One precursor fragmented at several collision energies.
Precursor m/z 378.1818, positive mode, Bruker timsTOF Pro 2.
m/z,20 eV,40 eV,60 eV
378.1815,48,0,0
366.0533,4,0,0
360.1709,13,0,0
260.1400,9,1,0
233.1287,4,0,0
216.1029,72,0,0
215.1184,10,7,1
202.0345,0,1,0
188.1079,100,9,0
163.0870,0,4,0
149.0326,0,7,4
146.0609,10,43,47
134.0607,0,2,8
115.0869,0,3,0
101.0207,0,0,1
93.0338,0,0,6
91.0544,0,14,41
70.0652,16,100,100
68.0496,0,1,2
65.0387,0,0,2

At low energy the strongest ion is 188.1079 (C12H14NO+), but at high energy 70.0652 (C4H8N+) outgrows it.
ADDUCT: [M+H]+
FORMULA: C22H23N3O3
SMILES: O=C(NCCc1nc2ccccc2o1)C1CCCN1C(=O)Cc1ccccc1
